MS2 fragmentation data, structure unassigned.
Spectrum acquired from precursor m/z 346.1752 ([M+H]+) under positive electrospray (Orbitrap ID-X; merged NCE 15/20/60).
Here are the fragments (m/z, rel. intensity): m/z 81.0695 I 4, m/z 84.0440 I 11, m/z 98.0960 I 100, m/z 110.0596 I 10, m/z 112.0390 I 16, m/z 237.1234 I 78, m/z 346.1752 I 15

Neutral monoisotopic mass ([M+H]+): 346.1752 - 1.0073 = 345.1679 Da
5 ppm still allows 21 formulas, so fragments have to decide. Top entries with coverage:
C13H24ClN7O2 -0.2 ppm, 100%
C12H24N7O3P +0.3 ppm, 100%
C18H23N3O4 -2.7 ppm, 100%
C9H25FN7O4P -3.0 ppm, 88%
C11H23N9O2S -4.7 ppm, 100%
Tie-break: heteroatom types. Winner C18H23N3O4 (-2.7 ppm, RDBE 9); runner-up C13H24ClN7O2 needs more element kinds.
Main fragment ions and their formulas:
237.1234 C12H17N2O3+, loss of C6H7NO
112.0390 C5H6NO2+, loss of C13H18N2O2
110.0596 C6H8NO+, loss of C12H16N2O3
98.0960 C6H12N+, loss of C12H12N2O4
84.0440 C4H6NO+, loss of C14H18N2O3
81.0695 C6H9+, loss of C12H15N3O4
Fragment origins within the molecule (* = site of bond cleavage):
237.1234 *CC1CCN(C(=O)CN2C(=O)CCC2=O)CC1
112.0390 *CN1C(=O)CCC1=O
110.0596 *Oc1ncccc1C
98.0960 *CC1CCN(*)CC1
The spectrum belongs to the C18H23N3O4 compound Cc1cccnc1OCC1CCN(C(=O)CN2C(=O)CCC2=O)CC1.
